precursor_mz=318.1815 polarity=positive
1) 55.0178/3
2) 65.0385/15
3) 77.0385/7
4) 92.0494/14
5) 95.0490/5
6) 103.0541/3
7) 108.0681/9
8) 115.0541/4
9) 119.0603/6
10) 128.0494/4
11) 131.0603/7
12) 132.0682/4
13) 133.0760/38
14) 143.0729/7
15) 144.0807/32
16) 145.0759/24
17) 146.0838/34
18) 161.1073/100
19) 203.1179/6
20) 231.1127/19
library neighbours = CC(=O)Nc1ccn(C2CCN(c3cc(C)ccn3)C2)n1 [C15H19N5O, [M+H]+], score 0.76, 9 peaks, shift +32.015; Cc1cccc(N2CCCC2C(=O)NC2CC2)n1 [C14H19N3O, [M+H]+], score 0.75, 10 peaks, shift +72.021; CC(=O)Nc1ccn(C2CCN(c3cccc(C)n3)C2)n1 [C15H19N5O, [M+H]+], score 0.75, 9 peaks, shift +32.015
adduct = [M+H]+
formula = C17H23N3O3
diagnostic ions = 77.0385 = phenyl
smiles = CC1(C)Nc2ccccc2N(CCC(=O)N2CCOCC2)C1=O
instrument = Orbitrap ID-X, MSn scans merged into one pseudo-MS2
collision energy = NCE 20/30/40/60 merged
